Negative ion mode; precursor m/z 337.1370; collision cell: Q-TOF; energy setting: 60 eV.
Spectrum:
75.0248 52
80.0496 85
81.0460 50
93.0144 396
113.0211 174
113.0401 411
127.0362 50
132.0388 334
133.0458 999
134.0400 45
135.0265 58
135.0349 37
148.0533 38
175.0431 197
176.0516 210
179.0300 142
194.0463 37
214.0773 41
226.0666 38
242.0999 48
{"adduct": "[M-H]-", "formula": "C17H20F2N2O3", "smiles": "CC1(NCC(=O)O)CCN(C(=O)C2CC2c2ccc(F)cc2F)C1"}
